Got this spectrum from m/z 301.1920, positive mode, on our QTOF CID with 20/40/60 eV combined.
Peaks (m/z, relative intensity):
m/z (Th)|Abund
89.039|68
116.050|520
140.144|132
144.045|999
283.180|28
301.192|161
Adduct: [M+H]+
Neutral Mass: 300.1838
Precursor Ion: C18H25N2O2+
Fragments: 144.045 C9H6NO+, 140.144 C9H18N+, 116.050 C8H6N+
Formula: C18H24N2O2
Rdbe: 8
Groups: amide; alcohol; benzene ring; indole; pyrrolidine
Smiles: CC(C)CC1(CO)CCCN1C(=O)c1ccc2cc[nH]c2c1
